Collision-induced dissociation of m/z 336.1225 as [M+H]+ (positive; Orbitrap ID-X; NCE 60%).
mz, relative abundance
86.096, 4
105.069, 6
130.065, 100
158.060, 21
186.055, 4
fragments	158.060 C10H8NO+, 130.065 C9H8N+, 105.069 C8H9+
formula	C20H17NO4
groups	ester, ketone, benzene ring, pyridine
smiles	Cc1ccc(C(=O)COC(=O)c2cc(=O)[nH]c3ccc(C)cc23)cc1
name	2-(4-methylphenyl)-2-oxoethyl 2-hydroxy-6-methyl-4-quinolinecarboxylate
